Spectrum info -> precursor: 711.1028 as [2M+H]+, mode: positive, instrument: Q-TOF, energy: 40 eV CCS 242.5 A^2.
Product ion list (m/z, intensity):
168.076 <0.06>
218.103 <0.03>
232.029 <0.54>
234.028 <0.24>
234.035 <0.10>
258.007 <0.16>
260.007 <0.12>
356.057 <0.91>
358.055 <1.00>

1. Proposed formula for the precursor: C30H31Cl4N6O6+
2. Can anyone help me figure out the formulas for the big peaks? 258.007 C12H5ClN3O2+; 232.029 C10H12Cl2NO+; 168.076 C7H10N3O2+
3. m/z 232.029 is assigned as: C10H12Cl2NO+
4. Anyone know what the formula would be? C15H15Cl2N3O3
5. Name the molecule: 2-(3,4-dichlorophenyl)-N-(5-methyl-1,2-oxazol-3-yl)morpholine-4-carboxamide
6. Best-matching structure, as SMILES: c1cc(Cl)c(Cl)cc1C1CN(C(=O)Nc2cc(C)on2)CCO1
